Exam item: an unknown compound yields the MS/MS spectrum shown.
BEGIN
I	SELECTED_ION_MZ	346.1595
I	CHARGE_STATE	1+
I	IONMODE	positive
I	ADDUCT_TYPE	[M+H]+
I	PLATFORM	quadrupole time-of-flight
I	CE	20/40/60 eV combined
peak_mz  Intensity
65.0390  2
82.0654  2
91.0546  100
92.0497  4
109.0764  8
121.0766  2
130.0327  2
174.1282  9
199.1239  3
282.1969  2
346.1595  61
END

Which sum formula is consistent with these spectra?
C18H23N3O2S
Proposed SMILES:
O=S(=O)(Cc1ccccc1)N1CCC(NCc2ccccn2)CC1
